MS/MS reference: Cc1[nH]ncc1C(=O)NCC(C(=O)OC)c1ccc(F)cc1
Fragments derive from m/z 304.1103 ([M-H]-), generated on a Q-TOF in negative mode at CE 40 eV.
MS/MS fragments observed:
# over 30%
81.046 [C4H5N2-]	106.041 [C5H4N3-]	124.052 [C5H6N3O-]	135.025 [C8H4FO-]
# 5 to 30%
136.052 [C6H6N3O-]
# up to 5%
121.045 [C8H6F-]	167.051 [C9H8FO2-]
CCS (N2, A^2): 176.4
